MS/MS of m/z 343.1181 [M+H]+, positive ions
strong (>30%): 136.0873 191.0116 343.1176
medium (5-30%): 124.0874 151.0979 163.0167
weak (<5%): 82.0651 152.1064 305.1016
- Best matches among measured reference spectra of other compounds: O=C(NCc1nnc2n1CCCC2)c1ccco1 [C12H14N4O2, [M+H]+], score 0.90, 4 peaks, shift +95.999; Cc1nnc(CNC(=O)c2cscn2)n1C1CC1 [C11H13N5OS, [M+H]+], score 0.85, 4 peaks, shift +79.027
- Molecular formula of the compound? C15H14F4N4O
- Fragment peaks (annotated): 191.0116 C8H3F4O+; 136.0873 C7H10N3+; 124.0874 C6H10N3+
- RDB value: 9
- Inferred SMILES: O=C(NCc1nnc2n1CCCC2)c1ccc(C(F)(F)F)c(F)c1
- MS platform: Bruker timsTOF Pro 2
- Energy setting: 40 eV
- Collision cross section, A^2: 180.8
